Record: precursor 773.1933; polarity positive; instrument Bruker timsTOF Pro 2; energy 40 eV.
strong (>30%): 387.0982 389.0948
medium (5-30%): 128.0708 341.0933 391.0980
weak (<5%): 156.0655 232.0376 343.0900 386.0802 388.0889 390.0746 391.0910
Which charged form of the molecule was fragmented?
[2M+H]+
Deduce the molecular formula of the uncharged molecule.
C16H20Cl2N4O3
Give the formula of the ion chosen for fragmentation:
C32H41Cl4N8O6+
Enter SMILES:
C1CN(C(=O)CN2CCCC2C(=O)O)CCN1c1ncc(Cl)cc1Cl
Compound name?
1-{2-[4-(3,5-dichloropyridin-2-yl)piperazin-1-yl]-2-oxoethyl}pyrrolidine-2-carboxylic acid
